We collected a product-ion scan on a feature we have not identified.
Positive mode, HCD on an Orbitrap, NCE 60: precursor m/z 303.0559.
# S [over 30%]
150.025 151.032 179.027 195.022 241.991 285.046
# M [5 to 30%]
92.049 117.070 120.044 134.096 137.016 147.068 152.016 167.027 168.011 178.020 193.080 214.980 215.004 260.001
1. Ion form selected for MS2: [M+H]+
2. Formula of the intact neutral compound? C11H15N2O4PS
3. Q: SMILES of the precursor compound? CC(C)Cc1sc(N)nc1-c1ccc(P(=O)(O)O)o1
